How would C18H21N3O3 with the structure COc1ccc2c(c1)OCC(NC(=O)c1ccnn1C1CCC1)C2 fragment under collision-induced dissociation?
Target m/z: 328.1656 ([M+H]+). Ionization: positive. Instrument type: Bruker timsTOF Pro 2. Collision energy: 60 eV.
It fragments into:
77.0395 63 C6H5+
79.0550 48 C6H7+
91.0548 59 C7H7+
95.0245 91 C4H3N2O+
103.0548 100 C8H7+
105.0703 87 C8H9+
107.0495 17 C7H7O+
109.0652 14 C7H9O+
115.0546 25 C9H7+
120.0573 27 C6H6N3+
131.0497 16 C9H7O+
135.0811 78 C9H11O+
137.0602 38 C8H9O2+
148.0521 14 C7H6N3O+
161.0604 14 C10H9O2+
163.0761 29 C10H11O2+
